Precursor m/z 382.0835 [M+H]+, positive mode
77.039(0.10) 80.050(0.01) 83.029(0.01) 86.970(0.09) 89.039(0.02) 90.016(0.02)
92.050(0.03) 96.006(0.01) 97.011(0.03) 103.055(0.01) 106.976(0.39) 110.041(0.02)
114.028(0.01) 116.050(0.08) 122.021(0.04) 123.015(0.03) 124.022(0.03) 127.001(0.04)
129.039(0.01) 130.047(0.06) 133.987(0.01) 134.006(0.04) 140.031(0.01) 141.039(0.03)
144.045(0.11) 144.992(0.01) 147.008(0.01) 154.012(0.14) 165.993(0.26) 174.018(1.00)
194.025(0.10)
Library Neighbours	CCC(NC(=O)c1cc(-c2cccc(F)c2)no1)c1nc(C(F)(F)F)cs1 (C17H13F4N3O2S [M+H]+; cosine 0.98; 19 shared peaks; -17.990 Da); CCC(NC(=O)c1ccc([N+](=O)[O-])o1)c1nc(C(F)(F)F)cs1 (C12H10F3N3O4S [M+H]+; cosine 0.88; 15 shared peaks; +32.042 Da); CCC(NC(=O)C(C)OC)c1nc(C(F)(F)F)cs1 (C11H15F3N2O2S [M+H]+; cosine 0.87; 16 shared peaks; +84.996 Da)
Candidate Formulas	C19H12FN3O5 (+0.3 ppm), C17H14F3N3O2S (+0.9 ppm), C16H16ClF4NO3 (+1.9 ppm), C14H22Cl2N3O3P (-3.6 ppm), C10H24ClN3O6S2 (-8.6 ppm); 157 CHNOPSFCl formulas within 10 ppm
Formula	C17H14F3N3O2S
Fragments	194.025 C7H7F3NS+; 174.018 C7H6F2NS+; 165.993 C5H3F3NS+; 154.012 C7H5FNS+; 144.045 C9H6NO+
Smiles	CCC(NC(=O)c1cc(-c2ccccc2)no1)c1nc(C(F)(F)F)cs1
Instrument	Bruker timsTOF Pro 2
Collision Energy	60 eV
Ccs	189.1
